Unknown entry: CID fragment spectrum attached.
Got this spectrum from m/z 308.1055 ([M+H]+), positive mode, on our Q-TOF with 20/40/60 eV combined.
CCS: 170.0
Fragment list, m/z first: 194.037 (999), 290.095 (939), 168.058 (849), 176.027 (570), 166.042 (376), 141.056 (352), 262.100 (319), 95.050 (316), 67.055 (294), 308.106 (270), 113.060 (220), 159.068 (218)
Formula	C16H18ClNO3
Smiles	O=C(O)C1(C(=O)N2CCc3ccc(Cl)cc3C2)CCCC1
